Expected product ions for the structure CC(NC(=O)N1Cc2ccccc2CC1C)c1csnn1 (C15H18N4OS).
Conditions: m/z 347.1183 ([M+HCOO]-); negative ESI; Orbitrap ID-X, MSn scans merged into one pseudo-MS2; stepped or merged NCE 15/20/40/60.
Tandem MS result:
No.|mass|norm. int.
1|41.9984|6.6
2|44.9977|100.0
3|61.9878|33.2
4|82.9958|11.7
5|189.1033|3.0
6|273.1060|9.7
